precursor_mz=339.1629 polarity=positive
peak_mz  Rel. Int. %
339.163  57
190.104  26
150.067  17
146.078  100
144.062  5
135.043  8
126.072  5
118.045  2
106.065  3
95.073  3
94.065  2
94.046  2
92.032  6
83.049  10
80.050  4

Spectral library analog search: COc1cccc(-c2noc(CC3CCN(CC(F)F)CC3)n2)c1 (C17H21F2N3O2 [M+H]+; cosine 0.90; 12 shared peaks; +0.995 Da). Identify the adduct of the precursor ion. [M+H]+. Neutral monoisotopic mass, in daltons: 338.1554. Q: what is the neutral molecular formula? C16H20F2N4O2. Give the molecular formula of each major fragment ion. 146.078 C7H10F2N+, 126.072 C7H9FN+, 92.032 C3H4F2N+, 80.050 C5H6N+. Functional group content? methoxy; tertiary amine; pyridine; piperidine. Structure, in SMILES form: N1(CC(F)F)CCC(Cc2nc(-c3cccnc3OC)no2)CC1. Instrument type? Bruker timsTOF Pro 2. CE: stepped 20/40/60 eV. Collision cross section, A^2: 168.7.
